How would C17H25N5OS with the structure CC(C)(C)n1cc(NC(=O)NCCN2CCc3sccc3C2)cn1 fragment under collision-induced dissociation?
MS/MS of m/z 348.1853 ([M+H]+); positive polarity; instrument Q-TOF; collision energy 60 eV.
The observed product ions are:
73.077/3 C3H9N2+
82.041/8 C3H4N3+
84.056/3 C3H6N3+
99.056/6 C4H7N2O+
110.035/14 C4H4N3O+
153.078/100 C6H9N4O+
166.069/4 C9H12NS+
209.140/3 C10H17N4O+
